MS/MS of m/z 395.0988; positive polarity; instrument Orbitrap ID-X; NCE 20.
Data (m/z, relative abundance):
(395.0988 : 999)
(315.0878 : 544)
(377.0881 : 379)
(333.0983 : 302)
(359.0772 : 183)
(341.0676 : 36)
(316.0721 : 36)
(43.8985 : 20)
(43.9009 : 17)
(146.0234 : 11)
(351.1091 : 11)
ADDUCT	[M+H]+
FORMULA	C19H14N4O6
SMILES	O=C(O)c1cc(Nc2ccccc2C(=O)O)nc(Nc2ccccc2C(=O)O)n1
